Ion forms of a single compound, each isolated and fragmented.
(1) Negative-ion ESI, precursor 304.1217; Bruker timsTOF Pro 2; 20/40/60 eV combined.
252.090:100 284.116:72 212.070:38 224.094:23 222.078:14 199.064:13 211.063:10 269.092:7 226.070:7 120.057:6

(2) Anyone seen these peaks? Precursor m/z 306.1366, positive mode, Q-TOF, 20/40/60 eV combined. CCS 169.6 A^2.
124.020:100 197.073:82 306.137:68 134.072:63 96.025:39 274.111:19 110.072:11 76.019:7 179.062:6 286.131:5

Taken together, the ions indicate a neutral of 305.1290 from 304.1217 as [M-H]-, 305.1293 from 306.1366 as [M+H]+.
FORMULA: C14H16FN5O2
FRAGMENTS: from the [M-H]- precursor, 284.116 C14H14N5O2-; 269.092 C13H11N5O2-; 224.094 C12H10N5-; 222.078 C12H8N5-; 120.057 C6H6N3-
SMILES: COC1CC(c2nc(C)n[nH]2)N(C(=O)c2ccncc2F)C1
